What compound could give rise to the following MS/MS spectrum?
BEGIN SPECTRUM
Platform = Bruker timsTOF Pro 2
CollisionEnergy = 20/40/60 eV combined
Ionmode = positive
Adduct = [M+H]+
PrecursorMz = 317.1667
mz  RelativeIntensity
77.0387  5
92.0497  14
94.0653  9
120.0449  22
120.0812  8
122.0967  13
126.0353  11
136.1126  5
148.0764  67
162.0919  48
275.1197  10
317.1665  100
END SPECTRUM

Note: [M+H]+ assumed; M = 317.1667 - 1.0073 = 316.1594 Da.
Mass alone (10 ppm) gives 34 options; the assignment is C18H21FN2O2, error +2.3 ppm, RDBE 9.
Assigned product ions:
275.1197 C15H16FN2O2+, loss of propene (C3H6)
126.0353 C6H5FNO+, loss of C12H17NO
122.0967 C8H12N+, loss of C10H10FNO2
120.0449 C7H6NO+, loss of C11H16FNO
92.0497 C6H6N+, loss of C12H16FNO2
Fragment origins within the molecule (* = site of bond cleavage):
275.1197 *N(CC)c1ccc(C(=O)Nc2ccc(O)cc2F)cc1
126.0353 *Nc1ccc(O)cc1F
122.0967 *c1ccc(N(*)CC)cc1
120.0449 *NC(=O)c1ccc(*)cc1
Everything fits CCCN(CC)c1ccc(C(=O)Nc2ccc(O)cc2F)cc1, a C18H21FN2O2 molecule.
